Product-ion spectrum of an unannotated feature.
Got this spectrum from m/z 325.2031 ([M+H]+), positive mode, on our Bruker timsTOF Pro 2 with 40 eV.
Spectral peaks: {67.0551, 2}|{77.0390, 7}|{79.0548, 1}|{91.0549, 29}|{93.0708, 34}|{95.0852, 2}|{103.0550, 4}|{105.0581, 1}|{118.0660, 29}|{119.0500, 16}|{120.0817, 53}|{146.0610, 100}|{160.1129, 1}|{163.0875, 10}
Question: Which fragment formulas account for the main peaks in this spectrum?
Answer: 146.0610 C9H8NO+; 120.0817 C8H10N+; 118.0660 C8H8N+; 93.0708 C7H9+; 91.0549 C7H7+
Question: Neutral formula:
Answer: C19H24N4O
Question: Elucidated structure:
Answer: c1ccn(Cc2ccc(CNC(=O)NC(C3CC3)C3CC3)cc2)n1
Question: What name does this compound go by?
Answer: 3-(dicyclopropylmethyl)-1-({4-[(1H-pyrazol-1-yl)methyl]phenyl}methyl)urea
